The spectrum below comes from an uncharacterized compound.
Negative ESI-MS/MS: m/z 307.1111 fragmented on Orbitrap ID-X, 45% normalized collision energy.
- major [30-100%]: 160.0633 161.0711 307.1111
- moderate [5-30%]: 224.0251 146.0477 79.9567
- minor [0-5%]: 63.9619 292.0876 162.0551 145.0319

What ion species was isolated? [M-H]-
What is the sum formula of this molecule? C15H20N2O3S
Putative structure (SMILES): C1CCCC(S(=O)(=O)Nc2ccc3c(c2)CC(=O)N3C)C1
